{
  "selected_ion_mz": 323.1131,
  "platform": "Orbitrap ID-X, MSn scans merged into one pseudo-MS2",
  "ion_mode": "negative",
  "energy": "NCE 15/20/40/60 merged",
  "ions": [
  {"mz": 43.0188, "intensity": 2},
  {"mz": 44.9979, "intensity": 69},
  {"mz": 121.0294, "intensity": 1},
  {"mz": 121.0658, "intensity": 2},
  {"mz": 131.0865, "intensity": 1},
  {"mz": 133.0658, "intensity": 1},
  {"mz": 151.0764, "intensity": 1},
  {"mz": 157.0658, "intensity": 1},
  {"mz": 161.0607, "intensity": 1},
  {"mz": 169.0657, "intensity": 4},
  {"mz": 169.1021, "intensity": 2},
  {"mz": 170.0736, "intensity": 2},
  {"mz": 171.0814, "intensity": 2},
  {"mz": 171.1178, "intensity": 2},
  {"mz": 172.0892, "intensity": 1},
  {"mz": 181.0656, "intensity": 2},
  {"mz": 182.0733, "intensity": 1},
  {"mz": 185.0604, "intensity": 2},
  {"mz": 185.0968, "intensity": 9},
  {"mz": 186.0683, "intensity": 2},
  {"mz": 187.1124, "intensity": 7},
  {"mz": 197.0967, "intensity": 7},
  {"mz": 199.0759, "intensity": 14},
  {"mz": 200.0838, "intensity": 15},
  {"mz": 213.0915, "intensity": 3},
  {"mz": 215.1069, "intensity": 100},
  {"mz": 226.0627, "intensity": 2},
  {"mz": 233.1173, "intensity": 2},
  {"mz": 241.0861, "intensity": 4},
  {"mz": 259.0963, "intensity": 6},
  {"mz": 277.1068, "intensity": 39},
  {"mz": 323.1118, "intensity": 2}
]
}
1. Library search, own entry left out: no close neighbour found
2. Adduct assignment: [M+HCOO]-
3. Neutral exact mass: 278.1154
4. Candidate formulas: C13H20F2O2S (-1.1 ppm), C9H19N4O4P (+1.8 ppm), C15H18O5 (-1.9 ppm); 11 CHNOPSFCl formulas within 5 ppm
5. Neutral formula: C15H18O5
6. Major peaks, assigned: 277.1068 C15H17O5-; 215.1069 C14H15O2-; 200.0838 C13H12O2-; 199.0759 C13H11O2-; 197.0967 C14H13O-; 187.1124 C13H15O-; 185.0968 C13H13O-; 44.9979 CHO2-
7. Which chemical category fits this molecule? Organoheterocyclic compounds > Lactones > Gamma butyrolactones
8. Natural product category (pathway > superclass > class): Terpenoids; Sesquiterpenoids
9. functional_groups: lactone; ketone; alcohol
10. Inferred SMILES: CC1=C2C(=O)C=C(CO)C2C2OC(=O)C(C)C2C(O)C1
11. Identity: 11beta,13-Dihydrolactucin
